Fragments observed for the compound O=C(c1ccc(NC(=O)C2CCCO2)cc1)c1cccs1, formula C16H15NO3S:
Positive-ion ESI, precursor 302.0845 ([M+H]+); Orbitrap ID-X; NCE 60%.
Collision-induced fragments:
mz,intensity,formula
46.9947,18,
57.0695,20,C4H9+
62.0181,62,
71.0487,55,C4H7O+
79.0207,35,
94.0646,23,C6H8N+
110.9894,100,C5H3OS+
111.0257,19,
120.0438,58,C7H6NO+
149.0116,24,
